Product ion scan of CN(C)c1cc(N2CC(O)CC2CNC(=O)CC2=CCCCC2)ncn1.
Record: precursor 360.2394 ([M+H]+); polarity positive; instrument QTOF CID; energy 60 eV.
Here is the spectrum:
95.061 35 C5H7N2+
95.086 21 C7H11+
123.080 25 C8H11O+
151.098 24 C7H11N4+
163.098 45 C8H11N4+
181.109 24 C8H13N4O+
203.130 55 C11H15N4+
221.140 100 C11H17N4O+
Collision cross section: 194.0
